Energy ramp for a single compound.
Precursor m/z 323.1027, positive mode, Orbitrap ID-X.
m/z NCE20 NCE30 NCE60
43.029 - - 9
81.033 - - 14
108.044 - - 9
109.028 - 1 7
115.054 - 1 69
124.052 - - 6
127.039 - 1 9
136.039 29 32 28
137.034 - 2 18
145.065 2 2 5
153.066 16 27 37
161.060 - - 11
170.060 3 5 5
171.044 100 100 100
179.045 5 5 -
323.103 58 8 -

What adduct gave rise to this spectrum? [M+H]+. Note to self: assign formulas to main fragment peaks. 171.044 C11H7O2+; 153.066 C7H9N2O2+; 136.039 C7H6NO2+; 115.054 C9H7+; 81.033 C5H5O+. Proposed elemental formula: C18H14N2O4. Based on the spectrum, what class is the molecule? Benzenoids > Naphthalenes > Naphthalenecarboxylic acids and derivatives. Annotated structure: O=C(NN=Cc1ccc(O)c(O)c1)c1cc2ccccc2cc1O. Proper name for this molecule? Dynasore.
